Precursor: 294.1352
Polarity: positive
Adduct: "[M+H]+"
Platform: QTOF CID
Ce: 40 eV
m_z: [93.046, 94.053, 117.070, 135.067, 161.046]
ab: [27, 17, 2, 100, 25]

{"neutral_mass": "293.1277", "precursor_ion": "C16H16N5O+", "fragments": "161.046 C7H5N4O+, 135.067 C6H7N4+", "formula": "C16H15N5O", "smiles": "O=C(Nc1nnc2ccccn12)NC1Cc2ccccc2C1", "name": "3-(2,3-dihydro-1H-inden-2-yl)-1-{[1,2,4]triazolo[4,3-a]pyridin-3-yl}urea"}
